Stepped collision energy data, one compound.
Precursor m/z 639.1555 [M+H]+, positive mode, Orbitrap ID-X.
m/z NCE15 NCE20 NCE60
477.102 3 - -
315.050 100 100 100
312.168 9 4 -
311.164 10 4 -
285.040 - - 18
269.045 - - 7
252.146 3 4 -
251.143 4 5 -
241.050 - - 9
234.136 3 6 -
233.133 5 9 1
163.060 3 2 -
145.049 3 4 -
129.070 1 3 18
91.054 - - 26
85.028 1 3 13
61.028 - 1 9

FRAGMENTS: 315.050 C16H11O7+, 285.040 C15H9O6+, 85.028 C4H5O2+
FORMULA: C28H30O17
SMILES: O=c1c(OC2OC(CO)C(O)C(O)C2OC2OC(CO)C(O)C(O)C2O)c(-c2ccc(O)cc2)oc2cc3c(c(O)c12)OCO3
